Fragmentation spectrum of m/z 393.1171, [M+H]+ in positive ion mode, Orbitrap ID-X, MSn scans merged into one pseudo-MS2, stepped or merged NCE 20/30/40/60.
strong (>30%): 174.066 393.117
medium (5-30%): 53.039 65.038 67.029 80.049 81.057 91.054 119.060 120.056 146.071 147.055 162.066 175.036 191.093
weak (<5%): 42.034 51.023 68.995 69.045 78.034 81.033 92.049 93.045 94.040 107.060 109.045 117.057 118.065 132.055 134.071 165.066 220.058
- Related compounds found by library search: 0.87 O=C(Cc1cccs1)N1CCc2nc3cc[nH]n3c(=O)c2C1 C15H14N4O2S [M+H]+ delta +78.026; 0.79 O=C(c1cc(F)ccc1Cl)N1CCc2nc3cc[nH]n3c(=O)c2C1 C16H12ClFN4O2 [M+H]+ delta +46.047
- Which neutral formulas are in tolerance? C18H15F3N4O3 (+0.5 ppm), C11H23F2N4O5PS (+0.9 ppm), C21H22F2OS2 (+4.6 ppm); 87 CHNOPSFCl formulas within 5 ppm
- Determine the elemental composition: C18H15F3N4O3
- What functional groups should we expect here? amide; benzene ring; pyrazole; pyrimidine; trifluoromethyl
- SMILES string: O=C(Cc1ccc(OC(F)(F)F)cc1)N1CCc2nc3cc[nH]n3c(=O)c2C1
